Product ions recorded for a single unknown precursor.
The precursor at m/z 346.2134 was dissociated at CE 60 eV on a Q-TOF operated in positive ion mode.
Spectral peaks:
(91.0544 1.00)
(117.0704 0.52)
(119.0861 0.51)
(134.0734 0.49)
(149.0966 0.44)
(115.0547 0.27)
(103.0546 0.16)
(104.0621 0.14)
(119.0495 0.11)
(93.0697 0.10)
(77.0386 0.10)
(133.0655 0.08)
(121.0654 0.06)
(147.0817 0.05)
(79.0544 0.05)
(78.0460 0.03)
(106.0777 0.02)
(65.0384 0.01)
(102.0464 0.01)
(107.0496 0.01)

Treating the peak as [M+H]+ leaves a neutral of 346.2134 - 1.0073 = 345.2061 Da.
Mass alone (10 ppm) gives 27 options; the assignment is C19H27N3O3, error +2.6 ppm, RDBE 8.
Can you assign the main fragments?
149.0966 C10H13O+, loss of C9H15N3O2
134.0734 C7H8N3+, loss of C12H20O3
119.0861 C9H11+, loss of C10H17N3O3
117.0704 C9H9+, loss of C10H19N3O3
91.0544 C7H7+, loss of C12H21N3O3; benzyl/tropylium
Verdict: CCc1cc(OC)ccc1CN1CC(N2CC(C(=O)NC)CC2=O)C1 (formula C19H27N3O3).
